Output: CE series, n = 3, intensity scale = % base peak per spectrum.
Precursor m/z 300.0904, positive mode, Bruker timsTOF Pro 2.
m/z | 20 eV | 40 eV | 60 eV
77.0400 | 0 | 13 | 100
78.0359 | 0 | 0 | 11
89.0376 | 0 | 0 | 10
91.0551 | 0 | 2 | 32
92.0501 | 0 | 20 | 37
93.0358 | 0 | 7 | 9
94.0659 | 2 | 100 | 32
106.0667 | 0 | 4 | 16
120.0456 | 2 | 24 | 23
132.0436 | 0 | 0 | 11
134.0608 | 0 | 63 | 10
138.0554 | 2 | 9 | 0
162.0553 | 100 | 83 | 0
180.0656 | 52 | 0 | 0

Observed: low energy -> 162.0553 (C9H8NO2+) base peak; high energy -> 77.0400 (C6H5+) base peak.
adduct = [M+H]+
formula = C13H17NO5S
smiles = CC(C)(C)S(=O)(=O)CC(=O)Nc1cccc(C(=O)O)c1
name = 3-[2-(2-methylpropane-2-sulfonyl)acetamido]benzoic acid
